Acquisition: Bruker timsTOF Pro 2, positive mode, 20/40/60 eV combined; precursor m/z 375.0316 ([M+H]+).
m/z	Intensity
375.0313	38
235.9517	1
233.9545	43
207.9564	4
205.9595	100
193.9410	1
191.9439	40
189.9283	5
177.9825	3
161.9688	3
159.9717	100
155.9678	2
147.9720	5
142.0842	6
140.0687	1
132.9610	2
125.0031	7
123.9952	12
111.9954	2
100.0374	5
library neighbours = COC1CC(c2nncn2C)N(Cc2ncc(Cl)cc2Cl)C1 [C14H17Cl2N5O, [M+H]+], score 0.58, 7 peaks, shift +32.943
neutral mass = 374.0234
candidate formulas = C9H10F4N6O2S2 (+0.1 ppm), C13H15Cl2F3N2OS (+2.4 ppm), C11H13F3N2O5S2 (+6.8 ppm), C7H18ClF2N4O3PS2 (+7.7 ppm), C11H9ClF2N8OS (-8.9 ppm); 202 CHNOPSFCl formulas within 10 ppm
formula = C13H15Cl2F3N2OS
precursor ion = C13H16Cl2F3N2OS+
fragments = 233.9545 C8H6Cl2NOS+; 205.9595 C7H6Cl2NS+; 159.9717 C6H4Cl2N+
groups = amide; thioether; pyridine; trifluoromethyl; aryl chloride
smiles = c1c(Cl)cnc(CSCC(=O)N(CC(F)(F)F)C(C)C)c1Cl
